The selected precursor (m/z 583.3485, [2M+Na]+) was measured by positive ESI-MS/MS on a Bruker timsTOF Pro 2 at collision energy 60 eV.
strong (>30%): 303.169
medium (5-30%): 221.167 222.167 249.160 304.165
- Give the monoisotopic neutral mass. 280.1787
- What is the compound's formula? C15H24N2O3
- Which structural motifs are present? ester; methoxy; urea
- Output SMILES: O=C(OC)C1(CNC(=O)NC2CC=CC2)CCCCC1
- Any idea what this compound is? methyl 1-({[(cyclopent-3-en-1-yl)carbamoyl]amino}methyl)cyclohexane-1-carboxylate
